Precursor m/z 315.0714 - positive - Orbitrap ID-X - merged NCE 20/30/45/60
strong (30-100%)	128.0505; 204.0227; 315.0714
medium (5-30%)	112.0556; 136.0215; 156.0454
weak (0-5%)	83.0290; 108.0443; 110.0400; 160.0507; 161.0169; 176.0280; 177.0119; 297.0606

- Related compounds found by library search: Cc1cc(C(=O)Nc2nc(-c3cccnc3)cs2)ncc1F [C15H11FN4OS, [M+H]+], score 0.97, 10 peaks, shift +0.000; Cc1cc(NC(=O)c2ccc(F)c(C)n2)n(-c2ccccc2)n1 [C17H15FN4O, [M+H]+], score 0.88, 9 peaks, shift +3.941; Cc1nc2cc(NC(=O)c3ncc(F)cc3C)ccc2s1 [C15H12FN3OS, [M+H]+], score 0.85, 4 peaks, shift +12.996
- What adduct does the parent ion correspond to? [M+H]+
- Possible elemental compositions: C15H11FN4OS (+1.2 ppm), C8H19N4O3PS2 (+1.6 ppm), C11H16F2O6S (+1.8 ppm), C8H15ClN4O7 (+3.8 ppm), C13H16FN2O2PS (-4.1 ppm); 33 CHNOPSFCl formulas within 5 ppm
- From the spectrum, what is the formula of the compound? C15H11FN4OS
- What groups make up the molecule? amide, pyridine, thiazole, aryl fluoride
- Enter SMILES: Cc1cnc(C(=O)Nc2nc(-c3ccccn3)cs2)c(F)c1
